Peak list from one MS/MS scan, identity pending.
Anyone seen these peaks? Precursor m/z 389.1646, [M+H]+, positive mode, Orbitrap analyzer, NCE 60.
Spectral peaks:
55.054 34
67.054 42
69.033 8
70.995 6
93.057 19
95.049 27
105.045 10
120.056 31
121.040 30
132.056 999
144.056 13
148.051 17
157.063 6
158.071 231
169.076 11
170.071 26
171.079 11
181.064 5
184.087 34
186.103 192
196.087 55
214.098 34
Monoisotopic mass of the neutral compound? 388.1569. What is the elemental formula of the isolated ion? C19H25N4O3S+. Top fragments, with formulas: 186.103 C11H12N3+; 158.071 C9H8N3+; 132.056 C7H6N3+. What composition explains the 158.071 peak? C9H8N3+. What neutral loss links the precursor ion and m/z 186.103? C8H13NO3S. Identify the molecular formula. C19H24N4O3S. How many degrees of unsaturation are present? 10. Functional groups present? amide, aniline nitrogen, nitrile, pyridine, piperidine. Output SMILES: N#Cc1ccc(N2CCC(C(=O)N(C3CC3)C3CCS(=O)(=O)C3)CC2)nc1.
